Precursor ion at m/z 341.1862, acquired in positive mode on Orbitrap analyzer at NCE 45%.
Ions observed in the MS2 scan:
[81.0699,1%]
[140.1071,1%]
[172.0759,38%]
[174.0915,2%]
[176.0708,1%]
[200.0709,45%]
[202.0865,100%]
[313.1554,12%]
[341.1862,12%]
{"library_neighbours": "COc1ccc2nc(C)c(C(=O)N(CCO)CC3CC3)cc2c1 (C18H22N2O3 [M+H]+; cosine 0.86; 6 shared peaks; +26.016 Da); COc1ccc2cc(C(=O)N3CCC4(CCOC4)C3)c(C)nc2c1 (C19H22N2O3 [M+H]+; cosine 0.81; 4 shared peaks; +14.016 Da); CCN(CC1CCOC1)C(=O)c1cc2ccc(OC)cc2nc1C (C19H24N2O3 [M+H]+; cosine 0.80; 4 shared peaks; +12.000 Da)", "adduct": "[M+H]+", "neutral_mass": "340.1787", "formula": "C20H24N2O3", "smiles": "COc1ccc2nc(C)c(C(=O)N3CCOCC4(CCC4)C3)cc2c1"}
